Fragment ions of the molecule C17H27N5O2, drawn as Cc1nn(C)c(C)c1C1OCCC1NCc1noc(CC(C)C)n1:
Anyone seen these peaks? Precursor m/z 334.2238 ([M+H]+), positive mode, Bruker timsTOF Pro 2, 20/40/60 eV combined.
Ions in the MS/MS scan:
98.061=213
111.092=411
123.093=999
137.108=113
140.083=290
149.107=119
151.088=352
162.104=120
178.135=100
179.119=624
190.134=171
208.145=108
224.140=256
304.214=408
316.214=657
334.225=536
